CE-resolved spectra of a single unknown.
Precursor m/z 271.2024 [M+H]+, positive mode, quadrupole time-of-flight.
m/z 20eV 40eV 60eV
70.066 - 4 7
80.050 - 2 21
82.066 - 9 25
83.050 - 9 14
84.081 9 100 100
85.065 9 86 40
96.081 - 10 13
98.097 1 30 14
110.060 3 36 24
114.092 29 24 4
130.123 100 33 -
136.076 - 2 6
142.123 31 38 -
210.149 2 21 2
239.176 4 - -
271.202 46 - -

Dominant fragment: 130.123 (C7H16NO+) at low energy, 84.081 (C5H10N+) at high energy.
- Annotate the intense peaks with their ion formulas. 210.149 C12H20NO2+; 142.123 C8H16NO+; 130.123 C7H16NO+; 114.092 C6H12NO+; 110.060 C6H8NO+; 98.097 C6H12N+; 96.081 C6H10N+; 85.065 C5H9O+
- Formula: C14H26N2O3
- Enter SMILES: CCOC1CCCN(C(=O)C2(OC)CCNCC2)C1
